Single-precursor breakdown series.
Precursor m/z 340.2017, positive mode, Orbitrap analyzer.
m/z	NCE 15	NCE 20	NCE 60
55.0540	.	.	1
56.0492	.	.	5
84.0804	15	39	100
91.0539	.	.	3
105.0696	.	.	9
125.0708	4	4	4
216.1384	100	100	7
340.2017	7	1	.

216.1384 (C14H18NO+) dominates at low energy and 84.0804 (C5H10N+) at high energy.
ADDUCT	[M+H]+
FORMULA	C20H25N3O2
SMILES	Cc1cc(C)nc(OC2CCCN(C(=O)CCc3ccccc3)C2)n1
